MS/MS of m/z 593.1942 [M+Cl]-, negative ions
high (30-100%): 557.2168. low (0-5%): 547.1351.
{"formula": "C26H34N6O6S", "rdbe": "13", "groups": "carboxylic acid; amide; sulfonamide; guanidine; benzene ring; pyrrolidine", "smiles": "NC(N)=NCCCCC(=O)Nc1ccc(CC(NC(=O)C2CCCN2S(=O)(=O)c2ccccc2)C(=O)O)cc1", "instrument": "Orbitrap ID-X", "collision_energy": "15% (normalized)"}
